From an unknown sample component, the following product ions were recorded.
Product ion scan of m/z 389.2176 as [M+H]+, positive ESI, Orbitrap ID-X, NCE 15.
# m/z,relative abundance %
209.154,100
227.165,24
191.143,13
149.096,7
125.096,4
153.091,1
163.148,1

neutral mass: 388.2097
precursor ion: C19H33O8+
fragments: 227.165 C13H23O3+; 209.154 C13H21O2+; 191.143 C13H19O+
neutral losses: C6H10O5 (an anhydrohexose) to 227.165, C6H12O6 (a hexose) to 209.154
formula: C19H32O8
rdbe: 4
class: Lipids and lipid-like molecules > Fatty Acyls > Fatty acyl glycosides
np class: Terpenoids / Apocarotenoids
groups: ketone; alcohol; glycoside
smiles: CC1=CC(=O)CC(C)(C)C1(O)CCC(C)OC1OC(CO)C(O)C(O)C1O
name: icariside B5
reported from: Sarcandra glabra, Camellia sinensis
